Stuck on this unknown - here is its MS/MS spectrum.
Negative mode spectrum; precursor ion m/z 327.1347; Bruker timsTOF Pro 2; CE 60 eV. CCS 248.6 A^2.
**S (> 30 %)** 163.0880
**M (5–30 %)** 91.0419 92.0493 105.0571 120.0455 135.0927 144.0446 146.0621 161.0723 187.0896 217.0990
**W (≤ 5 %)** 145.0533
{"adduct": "[M-H]-", "precursor_ion": "C18H19N2O4-", "formula": "C18H20N2O4", "groups": "carboxylic acid; amide; benzene ring", "smiles": "C1(C(=O)Nc2cccc(C(=O)N(C)C)c2)C2C=CC(C2)C1C(=O)O", "name": "3-{[3-(dimethylcarbamoyl)phenyl]carbamoyl}bicyclo[2.2.1]hept-5-ene-2-carboxylic acid"}
